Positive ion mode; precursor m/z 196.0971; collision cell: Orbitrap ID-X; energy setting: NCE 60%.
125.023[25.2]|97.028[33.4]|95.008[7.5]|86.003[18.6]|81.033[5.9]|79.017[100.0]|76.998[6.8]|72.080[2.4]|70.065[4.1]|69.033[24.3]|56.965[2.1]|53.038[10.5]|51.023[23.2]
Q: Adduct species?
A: [M+H]+
Q: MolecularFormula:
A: C10H13NO3
Q: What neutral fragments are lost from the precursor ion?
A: C4H9N (pyrrolidine) to 125.023
Q: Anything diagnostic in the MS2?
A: 70.065 = pyrrolinium (proline/pyrrolidine immonium)
Q: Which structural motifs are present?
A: carboxylic acid; tertiary amine; pyrrolidine; furan
Q: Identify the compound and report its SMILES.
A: O=C(O)c1ccc(CN2CCCC2)o1
